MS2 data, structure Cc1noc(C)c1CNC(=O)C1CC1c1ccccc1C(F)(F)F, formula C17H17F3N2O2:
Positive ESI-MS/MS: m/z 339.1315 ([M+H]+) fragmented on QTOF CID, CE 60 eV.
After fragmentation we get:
68.050/54 C4H6N+
115.055/68 C9H7+
116.061/43 C9H8+
144.057/57 C10H8O+
145.045/100 C10H6F+
164.044/57
165.051/64 C10H7F2+
193.046/73 C11H7F2O+
CCS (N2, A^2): 171.0
